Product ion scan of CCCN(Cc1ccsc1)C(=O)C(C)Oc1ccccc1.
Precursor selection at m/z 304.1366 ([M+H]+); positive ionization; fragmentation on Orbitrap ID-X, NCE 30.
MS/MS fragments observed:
>30% at m/z 97.010 [C5H5S+].
5-30% at m/z 72.080 [C4H10N+],111.026 [C6H7S+],121.064 [C8H9O+].
<5% at m/z 86.096 [C5H12N+],125.042 [C7H9S+],126.049,154.068 [C8H12NS+].
